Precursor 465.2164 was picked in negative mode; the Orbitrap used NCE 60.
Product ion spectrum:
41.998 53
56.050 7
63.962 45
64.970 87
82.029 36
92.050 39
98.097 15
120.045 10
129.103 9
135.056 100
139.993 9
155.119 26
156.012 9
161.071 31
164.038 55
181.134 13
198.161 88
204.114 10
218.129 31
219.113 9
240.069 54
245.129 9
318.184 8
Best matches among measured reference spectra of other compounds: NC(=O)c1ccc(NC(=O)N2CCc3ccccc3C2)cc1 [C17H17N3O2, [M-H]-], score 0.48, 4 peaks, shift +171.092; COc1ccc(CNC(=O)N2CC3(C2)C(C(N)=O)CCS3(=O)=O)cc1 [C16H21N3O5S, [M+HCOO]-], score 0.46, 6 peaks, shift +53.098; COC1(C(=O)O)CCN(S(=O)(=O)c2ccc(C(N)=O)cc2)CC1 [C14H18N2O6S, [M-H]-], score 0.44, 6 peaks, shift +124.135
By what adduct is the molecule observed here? [M-H]-
Neutral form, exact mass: 466.2250
Which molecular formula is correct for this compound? C22H34N4O5S
Q: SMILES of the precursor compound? CCC(C)NC(=O)CN1CCN(C(=O)c2ccc(S(=O)(=O)NCC3CCCO3)cc2)CC1
